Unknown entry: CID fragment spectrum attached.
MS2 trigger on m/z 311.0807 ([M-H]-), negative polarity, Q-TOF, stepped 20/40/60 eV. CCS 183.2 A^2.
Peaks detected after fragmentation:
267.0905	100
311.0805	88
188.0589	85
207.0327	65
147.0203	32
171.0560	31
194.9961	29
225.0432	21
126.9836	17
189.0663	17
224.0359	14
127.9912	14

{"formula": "C14H17ClN2O4", "smiles": "CC(C)Oc1ncc(C(=O)N(CC(=O)O)C2CC2)cc1Cl"}
